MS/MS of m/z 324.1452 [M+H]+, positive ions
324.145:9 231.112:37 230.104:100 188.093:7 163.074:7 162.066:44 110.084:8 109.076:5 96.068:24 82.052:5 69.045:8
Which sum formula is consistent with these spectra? C17H17N5O2. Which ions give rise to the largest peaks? 231.112 C13H15N2O2+; 230.104 C11H12N5O+; 162.066 C8H8N3O+; 110.084 C6H10N2+; 96.068 C5H8N2+. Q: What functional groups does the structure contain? nitrile; benzene ring; imidazole. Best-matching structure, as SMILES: n1c(COc2ccccc2)oc(NCCCn2ccnc2)c1C#N. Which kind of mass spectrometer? Orbitrap ID-X. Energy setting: NCE 30%.
